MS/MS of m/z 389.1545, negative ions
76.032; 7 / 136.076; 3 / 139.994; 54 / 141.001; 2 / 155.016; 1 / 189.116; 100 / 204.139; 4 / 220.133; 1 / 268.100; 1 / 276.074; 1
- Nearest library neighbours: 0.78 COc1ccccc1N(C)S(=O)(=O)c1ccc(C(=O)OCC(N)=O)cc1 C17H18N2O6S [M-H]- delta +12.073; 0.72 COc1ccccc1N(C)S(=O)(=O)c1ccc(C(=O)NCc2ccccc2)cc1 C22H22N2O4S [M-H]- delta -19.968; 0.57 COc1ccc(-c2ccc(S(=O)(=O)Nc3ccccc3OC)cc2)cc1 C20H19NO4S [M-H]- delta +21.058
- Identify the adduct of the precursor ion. [M-H]-
- Neutral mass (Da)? 390.1613
- Formula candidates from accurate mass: C20H26N2O4S (+1.1 ppm), C11H25F3N8S2 (+5.7 ppm), C22H24F2O4 (-6.4 ppm); 118 CHNOPSFCl formulas within 10 ppm
- Elemental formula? C20H26N2O4S
- Assigned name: 4-[(2-methoxyphenyl)(methyl)sulfamoyl]-N-(2-methylbutan-2-yl)benzamide
- Annotated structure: CCC(C)(C)NC(=O)c1ccc(S(=O)(=O)N(C)c2ccccc2OC)cc1
- Instrument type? Bruker timsTOF Pro 2
- Energy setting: 40 eV
- Collision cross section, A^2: 191.7
